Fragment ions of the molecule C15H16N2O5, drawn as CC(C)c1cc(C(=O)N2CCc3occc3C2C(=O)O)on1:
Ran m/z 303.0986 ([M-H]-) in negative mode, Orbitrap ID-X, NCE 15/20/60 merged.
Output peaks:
tall, >30%: 41.0030 [C2HO-], 189.0430 [C10H7NO3-], 190.0509 [C10H8NO3-], 216.0540 [C11H8N2O3-], 259.1088 [C14H15N2O3-], 303.0989 [C15H15N2O5-] | medium, 5-30%: 65.9980 [C3NO-], 138.0559 [C7H8NO2-]
